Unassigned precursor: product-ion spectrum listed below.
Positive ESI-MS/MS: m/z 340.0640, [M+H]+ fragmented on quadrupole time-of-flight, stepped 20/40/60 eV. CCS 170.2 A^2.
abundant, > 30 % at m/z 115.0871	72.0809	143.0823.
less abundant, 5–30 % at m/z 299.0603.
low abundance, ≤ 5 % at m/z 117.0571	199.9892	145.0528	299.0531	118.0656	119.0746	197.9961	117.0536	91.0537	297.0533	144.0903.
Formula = C14H18BrN3O2
Smiles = O=C(N)NC(CCC)C(=O)N1CCc2c(Br)cccc21
Name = [(2R)-1-(4-bromo-2,3-dihydro-1H-indol-1-yl)-1-oxopentan-2-yl]urea
